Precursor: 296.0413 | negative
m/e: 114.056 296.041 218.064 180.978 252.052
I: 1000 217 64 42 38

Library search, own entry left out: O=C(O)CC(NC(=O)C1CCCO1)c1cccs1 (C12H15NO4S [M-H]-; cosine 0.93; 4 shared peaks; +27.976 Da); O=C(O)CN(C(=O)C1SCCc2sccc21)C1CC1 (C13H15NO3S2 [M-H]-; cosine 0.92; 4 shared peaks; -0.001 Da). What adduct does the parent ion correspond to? [M-H]-. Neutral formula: C13H15NO3S2. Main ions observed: 218.064 C12H12NOS-, 180.978 C8H5OS2-, 114.056 C5H8NO2-. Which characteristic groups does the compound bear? carboxylic acid, amide, thioether, pyrrolidine, thiophene. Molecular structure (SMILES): O=C(O)C1CCCN1C(=O)C1SCCc2sccc21. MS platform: Orbitrap ID-X, MSn scans merged into one pseudo-MS2. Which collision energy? stepped or merged NCE 20/30/40/60.
